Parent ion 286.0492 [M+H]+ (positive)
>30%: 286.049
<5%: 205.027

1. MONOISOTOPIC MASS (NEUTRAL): 285.0417
2. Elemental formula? C13H8ClN5O
3. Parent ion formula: C13H9ClN5O+
4. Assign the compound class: Diazanaphthalenes / Benzodiazines
5. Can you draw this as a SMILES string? c1cc2nc(N)n3nc(-c4ccco4)nc3c2cc1Cl
6. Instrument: Orbitrap ID-X
7. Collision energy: 20% (normalized)
